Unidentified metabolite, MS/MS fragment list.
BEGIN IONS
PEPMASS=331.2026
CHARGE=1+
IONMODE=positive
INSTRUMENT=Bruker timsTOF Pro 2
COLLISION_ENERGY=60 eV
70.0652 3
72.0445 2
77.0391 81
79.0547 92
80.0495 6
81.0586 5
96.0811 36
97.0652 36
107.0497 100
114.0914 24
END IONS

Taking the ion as [M+H]+, the neutral mass is 331.2026 - 1.0073 = 330.1953 Da.
Of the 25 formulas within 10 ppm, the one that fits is C19H26N2O3 (+3.0 ppm, RDBE 8).
Key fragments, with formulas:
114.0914 C6H12NO+, loss of C13H15NO2
107.0497 C7H7O+, loss of C12H20N2O2
97.0652 C6H9O+, loss of C13H18N2O2
96.0811 C6H10N+, loss of C13H17NO3
81.0586 C5H7N+, loss of C14H20NO3
80.0495 C5H6N+, loss of C14H21NO3
79.0547 C6H7+, loss of C13H20N2O3
77.0391 C6H5+, loss of C13H22N2O3; phenyl
Substructures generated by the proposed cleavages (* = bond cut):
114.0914 *NC1CC2CCC1O2
107.0497 *Cc1cccc(O*)c1
97.0652 *C1CC2CCC1O2
79.0547 *c1cccc(*)c1
The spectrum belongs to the C19H26N2O3 compound O=C(NCc1cccc(OC2CCCC2)c1)NC1CC2CCC1O2.
